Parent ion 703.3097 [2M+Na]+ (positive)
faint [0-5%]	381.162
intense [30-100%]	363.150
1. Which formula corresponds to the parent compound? C17H22F2N2O3
2. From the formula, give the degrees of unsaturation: 7
3. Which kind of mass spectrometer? Bruker timsTOF Pro 2
4. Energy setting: 20 eV
5. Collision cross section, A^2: 267.9
